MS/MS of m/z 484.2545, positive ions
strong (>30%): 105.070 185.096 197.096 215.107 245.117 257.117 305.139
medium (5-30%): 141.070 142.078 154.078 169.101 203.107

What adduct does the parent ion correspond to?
[M+NH4]+
Monoisotopic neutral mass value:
466.2203
Formulas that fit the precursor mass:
C27H37Cl2FO (+0.3 ppm), C24H34O9 (+0.8 ppm), C30H36Cl2 (+2.7 ppm), C25H35FO5S (+3.8 ppm), C26H26N8O (-4.9 ppm); 101 CHNOPSFCl formulas within 5 ppm
Which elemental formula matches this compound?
C24H34O9
Precursor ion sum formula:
C24H38NO9+
Exercise: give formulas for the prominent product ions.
305.139 C17H21O5+, 257.117 C16H17O3+, 245.117 C15H17O3+, 215.107 C14H15O2+, 185.096 C13H13O+, 169.101 C13H13+, 142.078 C11H10+, 105.070 C8H9+
Chemotaxonomic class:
Sesquiterpenoids
What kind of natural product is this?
Terpenoids > Sesquiterpenoids
Translate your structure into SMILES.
C12C=C(C)C(OC(=O)CC(C)C)CC1(COC(C)=O)C1(C)C(OC(C)=O)C(O)C(O2)C12CO2
Library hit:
T-2 TOXIN
Which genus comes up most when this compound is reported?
Fusarium
Instrument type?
Orbitrap ID-X, MSn scans merged into one pseudo-MS2
Energy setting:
NCE 15/20/40/60 merged
